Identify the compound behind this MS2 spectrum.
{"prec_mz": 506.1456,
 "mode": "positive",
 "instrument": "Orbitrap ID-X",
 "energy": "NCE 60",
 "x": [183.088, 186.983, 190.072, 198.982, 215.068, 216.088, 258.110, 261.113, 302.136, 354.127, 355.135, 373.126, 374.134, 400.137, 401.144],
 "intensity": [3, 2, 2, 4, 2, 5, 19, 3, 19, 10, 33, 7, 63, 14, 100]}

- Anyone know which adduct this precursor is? [M+H]+
- Formula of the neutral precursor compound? C26H21F2N5O2S
- SMILES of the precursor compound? Cn1cc(-c2ccc3c(c2)ncn3-c2cc(NS(=O)(=O)C3CC3)cc(-c3ccc(F)cc3F)c2)cn1
